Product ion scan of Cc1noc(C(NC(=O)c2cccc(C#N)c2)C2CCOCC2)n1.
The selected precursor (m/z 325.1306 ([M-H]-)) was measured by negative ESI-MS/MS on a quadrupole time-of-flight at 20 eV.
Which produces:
strong (>30%): 145.041 [C8H5N2O-] 241.099 [C14H13N2O2-] 284.105 [C15H14N3O3-] 325.132 [C17H17N4O3-]
medium (5-30%): 156.033 [C9H4N2O-] 211.088 [C13H11N2O-]
weak (<5%): 102.035 [C7H4N-] 179.082 [C9H11N2O2-]
Ion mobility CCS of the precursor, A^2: 183.9
